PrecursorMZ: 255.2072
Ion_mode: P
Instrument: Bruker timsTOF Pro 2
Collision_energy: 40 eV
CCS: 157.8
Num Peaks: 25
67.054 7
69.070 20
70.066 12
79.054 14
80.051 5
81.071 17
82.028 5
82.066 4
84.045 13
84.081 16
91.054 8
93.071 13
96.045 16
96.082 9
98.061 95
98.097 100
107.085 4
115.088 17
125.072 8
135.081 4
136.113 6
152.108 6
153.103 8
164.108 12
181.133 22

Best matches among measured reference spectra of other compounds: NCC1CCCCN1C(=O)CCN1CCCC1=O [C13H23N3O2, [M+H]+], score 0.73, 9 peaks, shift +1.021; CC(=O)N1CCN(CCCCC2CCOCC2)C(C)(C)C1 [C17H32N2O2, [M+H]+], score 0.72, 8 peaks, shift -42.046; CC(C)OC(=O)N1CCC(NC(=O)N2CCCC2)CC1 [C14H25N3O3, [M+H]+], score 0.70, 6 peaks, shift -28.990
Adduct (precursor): [M+H]+
What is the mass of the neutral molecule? 254.1994
Neutral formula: C14H26N2O2
Elucidated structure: CC(C)(C)N1CC(CNCC2(O)CCC2)CC1=O
